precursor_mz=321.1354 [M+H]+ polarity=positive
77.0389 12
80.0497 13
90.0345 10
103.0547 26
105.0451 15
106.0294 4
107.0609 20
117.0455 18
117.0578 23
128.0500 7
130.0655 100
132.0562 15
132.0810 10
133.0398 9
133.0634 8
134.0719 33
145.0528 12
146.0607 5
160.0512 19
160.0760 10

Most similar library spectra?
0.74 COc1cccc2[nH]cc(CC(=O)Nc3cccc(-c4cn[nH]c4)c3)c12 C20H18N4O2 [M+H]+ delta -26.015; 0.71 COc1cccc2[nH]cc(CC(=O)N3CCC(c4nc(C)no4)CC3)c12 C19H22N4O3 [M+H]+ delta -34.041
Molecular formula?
C18H16N4O2
Are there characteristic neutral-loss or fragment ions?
130.0655 = indolylmethyl (quinolinium), 77.0389 = phenyl
Please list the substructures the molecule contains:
amide; methoxy; benzene ring; indole; pyrazole
Structural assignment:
c1ccc2[nH]cc(CC(=O)Nc3cccc4cn[nH]c34)c2c1OC
Instrument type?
Bruker timsTOF Pro 2
Which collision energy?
60 eV
CCS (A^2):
182.6
